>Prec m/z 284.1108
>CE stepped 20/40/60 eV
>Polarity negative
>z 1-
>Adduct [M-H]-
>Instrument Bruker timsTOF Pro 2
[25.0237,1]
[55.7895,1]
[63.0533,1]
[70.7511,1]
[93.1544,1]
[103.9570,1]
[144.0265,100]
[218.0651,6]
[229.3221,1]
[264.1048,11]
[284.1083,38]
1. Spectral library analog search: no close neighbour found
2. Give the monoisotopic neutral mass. 285.1176
3. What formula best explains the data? C14H17F2NO3
4. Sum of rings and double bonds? 6
5. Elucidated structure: Oc1ccc(CN2CCOC3(CCOC3)C2)c(F)c1F
